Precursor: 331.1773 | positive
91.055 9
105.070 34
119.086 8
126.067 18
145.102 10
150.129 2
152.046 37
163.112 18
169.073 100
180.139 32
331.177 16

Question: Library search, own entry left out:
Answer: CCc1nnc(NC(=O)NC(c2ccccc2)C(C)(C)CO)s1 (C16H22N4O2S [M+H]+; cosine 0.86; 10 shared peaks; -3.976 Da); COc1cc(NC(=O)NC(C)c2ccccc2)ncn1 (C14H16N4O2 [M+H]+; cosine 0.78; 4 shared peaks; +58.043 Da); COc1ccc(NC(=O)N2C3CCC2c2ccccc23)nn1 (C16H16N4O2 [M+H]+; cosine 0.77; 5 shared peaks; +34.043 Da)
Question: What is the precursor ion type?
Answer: [M+H]+
Question: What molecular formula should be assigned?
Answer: C17H22N4O3
Question: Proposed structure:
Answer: COc1cc(NC(=O)NC(c2ccccc2)C(C)(C)CO)ncn1
Question: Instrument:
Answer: Bruker timsTOF Pro 2
Question: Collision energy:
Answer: 20 eV
Question: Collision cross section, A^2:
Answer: 181.4
